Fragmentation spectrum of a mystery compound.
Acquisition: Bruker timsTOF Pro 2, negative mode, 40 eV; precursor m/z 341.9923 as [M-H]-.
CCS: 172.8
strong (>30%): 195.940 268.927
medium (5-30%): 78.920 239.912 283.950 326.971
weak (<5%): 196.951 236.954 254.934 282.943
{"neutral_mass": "342.9990", "precursor_ion": "C12H13BrN3O2S-", "neutral_losses": "CH3 (a methyl radical) to 326.971", "formula": "C12H14BrN3O2S", "groups": "alcohol, methoxy, thioether, benzene ring, aryl bromide", "smiles": "COc1ccc(-c2nnc(SCCCO)[nH]2)cc1Br"}
